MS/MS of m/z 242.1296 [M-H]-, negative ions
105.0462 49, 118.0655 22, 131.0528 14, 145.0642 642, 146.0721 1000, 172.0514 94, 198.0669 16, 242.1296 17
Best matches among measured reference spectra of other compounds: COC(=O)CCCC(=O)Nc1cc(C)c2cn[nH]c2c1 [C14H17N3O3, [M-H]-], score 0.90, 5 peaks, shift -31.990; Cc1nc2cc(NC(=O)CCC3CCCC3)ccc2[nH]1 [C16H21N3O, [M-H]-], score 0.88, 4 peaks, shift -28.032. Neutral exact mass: 243.1372. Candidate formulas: C14H17N3O (-1.2 ppm), C6H19ClFN7 (-2.4 ppm), C9H17F4N3 (+4.2 ppm), C12H22NO2P (-8.0 ppm), C13H22ClNO (-8.7 ppm); 7 CHNOPSFCl formulas within 10 ppm. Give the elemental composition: C14H17N3O. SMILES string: Cc1cc(NC(=O)C2CC2(C)C)cc2[nH]ncc12. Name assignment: (1S)-2,2-dimethyl-N-(4-methyl-1H-indazol-6-yl)cyclopropane-1-carboxamide. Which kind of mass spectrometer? Bruker timsTOF Pro 2. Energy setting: 40 eV. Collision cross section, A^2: 160.4.
